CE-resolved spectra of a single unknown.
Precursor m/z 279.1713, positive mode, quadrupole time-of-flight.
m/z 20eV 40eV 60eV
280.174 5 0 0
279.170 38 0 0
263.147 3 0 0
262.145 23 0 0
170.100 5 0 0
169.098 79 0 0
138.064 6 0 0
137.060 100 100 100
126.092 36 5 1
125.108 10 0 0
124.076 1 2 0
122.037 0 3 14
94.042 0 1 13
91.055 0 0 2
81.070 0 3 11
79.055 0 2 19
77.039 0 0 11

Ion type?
[M+H]+
MolecularFormula:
C15H22N2O3
Structure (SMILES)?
CCc1cc(C)c(C(=O)N2CCCC(CC(N)=O)C2)o1
